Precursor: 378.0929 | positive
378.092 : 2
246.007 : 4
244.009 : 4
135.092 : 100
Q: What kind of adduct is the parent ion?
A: [M+H]+
Q: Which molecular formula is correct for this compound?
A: C16H20BrN5O
Q: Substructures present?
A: amide; pyrazole; aryl bromide
Q: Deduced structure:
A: C1(c2n[nH]c(C(=O)N(C)C3CCCc4c3cnn4C)c2Br)CC1
Q: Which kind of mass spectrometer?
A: Bruker timsTOF Pro 2
Q: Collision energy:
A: 20 eV
Q: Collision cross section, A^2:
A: 184.1
